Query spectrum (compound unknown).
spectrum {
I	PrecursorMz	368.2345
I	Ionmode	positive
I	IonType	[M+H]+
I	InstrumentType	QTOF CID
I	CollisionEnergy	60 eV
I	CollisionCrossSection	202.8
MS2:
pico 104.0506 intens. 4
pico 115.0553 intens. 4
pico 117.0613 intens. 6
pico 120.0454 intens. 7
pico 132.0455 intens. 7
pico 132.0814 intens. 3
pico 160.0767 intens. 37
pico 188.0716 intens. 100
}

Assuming [M+H]+, what neutral mass results? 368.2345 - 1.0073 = 367.2272 Da.
Taking C22H29N3O2 from the 31 candidates at 10 ppm (+3.4 ppm error, RDBE 10).
How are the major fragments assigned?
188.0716 C11H10NO2+, loss of C11H20N2
160.0767 C10H10NO+, loss of C12H20N2O
132.0455 C8H6NO+, loss of C14H24N2O
120.0454 C7H6NO+, loss of C15H24N2O
115.0553 C9H7+, loss of C13H23N3O2
Verdict: 1-[4-(1-cyclopropyl-decahydro-1,6-naphthyridine-6-carbonyl)phenyl]pyrrolidin-2-one, formula C22H29N3O2, SMILES O=C(c1ccc(N2CCCC2=O)cc1)N1CCC2C(CCCN2C2CC2)C1.
